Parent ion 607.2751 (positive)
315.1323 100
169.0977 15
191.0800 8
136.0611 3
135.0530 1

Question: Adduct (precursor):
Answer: [2M+Na]+
Question: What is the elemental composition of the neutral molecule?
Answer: C15H20N2O4
Question: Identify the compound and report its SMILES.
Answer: CCN1CCN(CCOc2cccc(OC)c2)C(=O)C1=O
Question: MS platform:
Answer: Bruker timsTOF Pro 2
Question: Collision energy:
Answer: 60 eV
Question: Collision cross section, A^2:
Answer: 241.4
